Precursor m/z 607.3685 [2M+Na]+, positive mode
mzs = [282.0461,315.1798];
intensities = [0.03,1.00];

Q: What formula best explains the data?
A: C15H24N4O2
Q: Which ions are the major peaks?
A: 315.1798 C15H24N4NaO2+
Q: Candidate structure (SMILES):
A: CNC(=O)C1CCCCN1C(=O)CCc1cnn(C)c1C
Q: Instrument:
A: Bruker timsTOF Pro 2
Q: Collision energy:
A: stepped 20/40/60 eV
Q: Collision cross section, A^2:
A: 234.2
